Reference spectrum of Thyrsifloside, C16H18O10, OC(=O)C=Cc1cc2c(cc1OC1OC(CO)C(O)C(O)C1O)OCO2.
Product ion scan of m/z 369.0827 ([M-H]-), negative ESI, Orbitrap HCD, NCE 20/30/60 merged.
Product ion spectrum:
59.014:3[C2H3O2-] 89.024:2[C3H5O3-] 91.055:8 93.034:3[C6H5O-] 107.050:8[C7H7O-] 117.034:5[C8H5O-] 119.050:5[C8H7O-] 123.045:3[C7H7O2-] 134.037:44[C8H6O2-] 135.045:25[C8H7O2-] 161.024:3[C9H5O3-] 163.040:73[C9H7O3-] 207.029:100[C10H7O5-] 369.081:4
